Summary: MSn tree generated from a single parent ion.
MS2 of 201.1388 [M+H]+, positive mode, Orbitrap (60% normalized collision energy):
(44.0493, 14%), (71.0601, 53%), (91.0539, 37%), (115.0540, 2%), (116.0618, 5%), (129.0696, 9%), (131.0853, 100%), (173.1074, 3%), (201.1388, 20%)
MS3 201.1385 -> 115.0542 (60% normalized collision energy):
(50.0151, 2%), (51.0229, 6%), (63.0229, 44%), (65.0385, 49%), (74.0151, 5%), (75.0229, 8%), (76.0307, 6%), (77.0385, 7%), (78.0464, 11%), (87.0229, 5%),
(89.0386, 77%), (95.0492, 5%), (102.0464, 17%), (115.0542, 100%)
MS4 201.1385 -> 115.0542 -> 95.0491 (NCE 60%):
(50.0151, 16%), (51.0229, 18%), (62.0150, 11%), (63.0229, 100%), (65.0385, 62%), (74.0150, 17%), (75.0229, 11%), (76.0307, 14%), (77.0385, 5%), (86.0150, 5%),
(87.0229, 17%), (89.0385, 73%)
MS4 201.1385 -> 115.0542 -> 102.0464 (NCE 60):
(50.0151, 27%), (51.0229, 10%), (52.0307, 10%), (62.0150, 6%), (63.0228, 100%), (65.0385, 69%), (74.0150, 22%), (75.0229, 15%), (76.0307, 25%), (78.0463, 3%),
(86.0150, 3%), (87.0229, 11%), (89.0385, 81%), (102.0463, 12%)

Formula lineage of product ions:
C13H17N2+ -(C4H10N2)-> C9H7+ -(CH)-> C8H6+
{"formula": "C13H16N2", "class": "Tetralins", "name": "Lopac-T-4264", "smiles": "c1ccc2c(c1)CCCC2C1=NCCN1"}
